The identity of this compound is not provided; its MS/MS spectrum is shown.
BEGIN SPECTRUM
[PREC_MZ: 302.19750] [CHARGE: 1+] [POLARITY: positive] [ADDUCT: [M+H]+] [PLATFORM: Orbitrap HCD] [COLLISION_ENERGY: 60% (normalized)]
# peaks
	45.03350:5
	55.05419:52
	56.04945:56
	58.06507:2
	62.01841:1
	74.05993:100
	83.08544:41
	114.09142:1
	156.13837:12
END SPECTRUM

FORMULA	C16H23N5O
SMILES	OCCN(Cc1nnnn1-c1ccccc1)C1CCCCC1
